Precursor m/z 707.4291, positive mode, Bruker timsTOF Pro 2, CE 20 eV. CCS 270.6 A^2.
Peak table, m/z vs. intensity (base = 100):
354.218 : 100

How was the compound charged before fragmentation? [2M+H]+. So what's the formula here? C21H27N3O2. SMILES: CC(C)C(=O)Nc1ccc(CNC(=O)N(C)C(C)c2ccccc2)cc1.
